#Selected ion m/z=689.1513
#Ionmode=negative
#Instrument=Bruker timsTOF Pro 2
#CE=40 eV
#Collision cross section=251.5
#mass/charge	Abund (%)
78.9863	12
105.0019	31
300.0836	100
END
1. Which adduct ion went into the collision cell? [2M-H]-
2. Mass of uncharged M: 345.0802
3. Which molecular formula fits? C15H20ClNO4S
4. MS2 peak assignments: 300.0836 C14H19ClNO2S-, 105.0019 C3H5O2S-, 78.9863 CH3O2S-
5. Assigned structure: O=C(O)CS(=O)(=O)CCN1CCC(c2ccc(Cl)cc2)CC1
6. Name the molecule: 2-{2-[4-(4-chlorophenyl)piperidin-1-yl]ethanesulfonyl}acetic acid
